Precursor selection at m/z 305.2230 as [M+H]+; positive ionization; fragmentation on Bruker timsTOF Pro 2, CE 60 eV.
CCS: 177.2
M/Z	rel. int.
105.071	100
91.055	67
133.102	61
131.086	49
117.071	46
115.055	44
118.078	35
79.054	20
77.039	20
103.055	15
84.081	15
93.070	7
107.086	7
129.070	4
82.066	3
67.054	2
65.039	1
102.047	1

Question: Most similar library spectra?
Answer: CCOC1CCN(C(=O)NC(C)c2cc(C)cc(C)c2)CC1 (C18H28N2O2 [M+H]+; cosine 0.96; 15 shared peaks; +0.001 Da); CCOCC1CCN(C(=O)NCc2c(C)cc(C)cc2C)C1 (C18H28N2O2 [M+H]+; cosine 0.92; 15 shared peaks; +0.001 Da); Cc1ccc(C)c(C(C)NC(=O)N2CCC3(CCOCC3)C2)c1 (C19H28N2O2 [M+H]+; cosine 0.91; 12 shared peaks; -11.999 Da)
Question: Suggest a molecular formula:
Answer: C18H28N2O2
Question: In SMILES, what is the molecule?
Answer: CCOCC1CCN(C(=O)NC(C)c2cc(C)ccc2C)C1
